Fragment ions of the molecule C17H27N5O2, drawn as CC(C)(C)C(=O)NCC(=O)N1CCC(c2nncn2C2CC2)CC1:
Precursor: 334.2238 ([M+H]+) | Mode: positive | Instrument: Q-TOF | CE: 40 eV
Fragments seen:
M/Z,norm. int. %
82.0652,5
110.0717,3
151.0986,9
176.1188,4
191.1291,6
193.1454,100
233.1396,4
CCS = 178.7
